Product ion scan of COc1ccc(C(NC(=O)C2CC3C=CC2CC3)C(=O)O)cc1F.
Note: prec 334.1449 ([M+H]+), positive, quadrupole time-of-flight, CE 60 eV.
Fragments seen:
79.0548 100, 112.0324 50
127.0560 41, 77.0391 33
107.0860 18, 155.0510 13
152.1079 10, 95.0297 9
91.0549 9, 84.0374 4
97.0458 4, 109.1018 3
CCS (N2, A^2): 180.1
